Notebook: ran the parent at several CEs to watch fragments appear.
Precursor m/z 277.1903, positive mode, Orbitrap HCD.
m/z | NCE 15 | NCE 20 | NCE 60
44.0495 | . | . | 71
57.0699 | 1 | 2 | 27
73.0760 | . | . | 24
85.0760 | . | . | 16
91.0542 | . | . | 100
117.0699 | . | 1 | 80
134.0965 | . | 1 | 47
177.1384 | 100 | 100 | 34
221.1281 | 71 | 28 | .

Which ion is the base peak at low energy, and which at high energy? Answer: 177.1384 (C11H17N2+) and 91.0542 (C7H7+), respectively.
Which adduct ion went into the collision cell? [M+H]+. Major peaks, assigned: 221.1281 C12H17N2O2+; 177.1384 C11H17N2+; 134.0965 C9H12N+; 117.0699 C9H9+; 91.0542 C7H7+; 85.0760 C4H9N2+; 73.0760 C3H9N2+; 57.0699 C4H9+. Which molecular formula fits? C16H24N2O2. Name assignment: (S)-1-Boc-2-benzylpiperazine. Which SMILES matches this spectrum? CC(C)(C)OC(=O)N1CCNCC1Cc1ccccc1.
